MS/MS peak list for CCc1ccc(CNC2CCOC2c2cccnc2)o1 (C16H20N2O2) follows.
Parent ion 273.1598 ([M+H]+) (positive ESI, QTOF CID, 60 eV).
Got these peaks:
Mz=77.0387; h=8 | Mz=79.0544; h=12 | Mz=80.0498; h=38 | Mz=91.0542; h=5 | Mz=92.0499; h=22 | Mz=93.0576; h=61 | Mz=94.0415; h=42 | Mz=108.0449; h=20 | Mz=109.0653; h=77 | Mz=110.0608; h=100 | Mz=117.0580; h=5 | Mz=118.0658; h=14
